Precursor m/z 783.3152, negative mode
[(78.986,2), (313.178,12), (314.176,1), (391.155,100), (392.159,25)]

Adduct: [2M-H]-
Formula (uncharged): C16H28N2O7S
PRECURSOR_FORMULA: C32H55N4O14S2-
Annotate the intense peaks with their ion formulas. 391.155 C16H27N2O7S-
Functional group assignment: carboxylic acid, amide, sulfonamide, morpholine
Candidate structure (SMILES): CS(=O)(=O)N(CC(=O)O)CC1CN(C(=O)COC2CCCCC2)CCO1
Q: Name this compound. 2-[N-({4-[2-(cyclohexyloxy)acetyl]morpholin-2-yl}methyl)methanesulfonamido]acetic acid
Instrument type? Bruker timsTOF Pro 2
Energy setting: 40 eV
Collision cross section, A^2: 268.4
